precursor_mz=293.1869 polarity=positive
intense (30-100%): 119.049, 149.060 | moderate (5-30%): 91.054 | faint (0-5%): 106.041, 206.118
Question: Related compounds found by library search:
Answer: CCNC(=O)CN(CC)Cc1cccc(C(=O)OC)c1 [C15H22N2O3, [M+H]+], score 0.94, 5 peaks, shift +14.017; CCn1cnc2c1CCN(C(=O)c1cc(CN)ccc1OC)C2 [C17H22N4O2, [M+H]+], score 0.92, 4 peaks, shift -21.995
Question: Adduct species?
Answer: [M+H]+
Question: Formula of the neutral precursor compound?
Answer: C16H24N2O3
Question: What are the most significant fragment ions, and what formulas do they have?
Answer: 149.060 C9H9O2+; 119.049 C8H7O+; 91.054 C7H7+
Question: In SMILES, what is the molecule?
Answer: CCN(CC(=O)NC(C)C)Cc1cccc(C(=O)OC)c1
Question: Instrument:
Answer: Bruker timsTOF Pro 2
Question: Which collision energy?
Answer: 40 eV
Question: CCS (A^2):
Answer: 173.2
